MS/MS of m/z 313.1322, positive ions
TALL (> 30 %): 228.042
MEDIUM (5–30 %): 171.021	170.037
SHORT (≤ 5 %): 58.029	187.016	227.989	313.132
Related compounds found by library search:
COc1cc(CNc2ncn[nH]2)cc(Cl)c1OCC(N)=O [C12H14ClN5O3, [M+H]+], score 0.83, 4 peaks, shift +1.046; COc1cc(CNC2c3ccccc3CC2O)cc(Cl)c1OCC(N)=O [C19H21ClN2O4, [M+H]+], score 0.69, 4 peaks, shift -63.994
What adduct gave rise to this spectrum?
[M+H]+
Composition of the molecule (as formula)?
C15H21ClN2O3
What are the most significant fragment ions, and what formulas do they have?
228.042 C10H11ClNO3+; 171.021 C8H8ClO2+; 170.037 C8H9ClNO+
Precursor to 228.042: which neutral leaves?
C5H11N
Structural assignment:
COc1cc(CNC2CCCC2)cc(Cl)c1OCC(N)=O
Name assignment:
2-{2-chloro-4-[(cyclopentylamino)methyl]-6-methoxyphenoxy}acetamide
Which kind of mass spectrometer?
Orbitrap ID-X
Which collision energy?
20% (normalized)
